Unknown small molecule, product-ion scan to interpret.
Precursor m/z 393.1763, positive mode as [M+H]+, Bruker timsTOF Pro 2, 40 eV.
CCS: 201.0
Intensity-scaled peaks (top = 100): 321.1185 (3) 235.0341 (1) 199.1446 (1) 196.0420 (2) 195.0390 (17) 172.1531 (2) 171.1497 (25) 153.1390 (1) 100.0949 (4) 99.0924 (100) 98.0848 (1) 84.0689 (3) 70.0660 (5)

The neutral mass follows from [M+H]+ as 393.1763 - 1.0073 = 392.1690 Da.
Accurate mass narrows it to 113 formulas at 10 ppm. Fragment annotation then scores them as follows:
C12H25FN10S2 +0.3 ppm, 96%
C13H25ClN8O4 +0.8 ppm, 96%
C12H25N8O5P +1.2 ppm, 96%
C18H24N4O6 -1.4 ppm, 96%
C19H25FN4O2S +2.0 ppm, 96%
Fragment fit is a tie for C19H25FN4O2S and C18H24N4O6. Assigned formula C19H25FN4O2S (+2.0 ppm, RDBE 9).
Given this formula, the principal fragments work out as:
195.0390 C9H8FN2S+, loss of C10H18N2O2
171.1497 C9H19N2O+, loss of C10H7FN2OS
99.0924 C5H11N2+, loss of C14H15FN2O2S
70.0660 C4H8N+, loss of C15H18FN3O2S
Likely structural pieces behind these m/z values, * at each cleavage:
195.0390 *Nc1nc(-c2ccc(F)cc2)cs1
171.1497 *CN1CCN(C(C)(C)CO)CC1
99.0924 *CN1CCN(*)CC1
Formula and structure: C19H25FN4O2S; CC(C)(CO)N1CCN(CC(=O)Nc2nc(-c3ccc(F)cc3)cs2)CC1
